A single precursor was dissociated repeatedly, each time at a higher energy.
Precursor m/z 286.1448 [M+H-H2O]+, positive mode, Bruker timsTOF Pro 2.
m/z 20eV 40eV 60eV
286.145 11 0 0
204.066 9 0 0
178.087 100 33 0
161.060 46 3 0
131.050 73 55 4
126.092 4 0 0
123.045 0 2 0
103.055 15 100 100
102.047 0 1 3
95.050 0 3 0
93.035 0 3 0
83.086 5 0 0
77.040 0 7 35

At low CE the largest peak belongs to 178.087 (C10H12NO2+); by high CE, 103.055 (C8H7+) is largest.
Question: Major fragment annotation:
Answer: 178.087 C10H12NO2+; 161.060 C10H9O2+; 131.050 C9H7O+; 103.055 C8H7+; 77.040 C6H5+
Question: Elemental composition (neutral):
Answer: C17H21NO4
Question: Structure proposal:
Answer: CC(O)(CC(=O)NC1(c2ccc3c(c2)OCO3)CC1)C1CC1
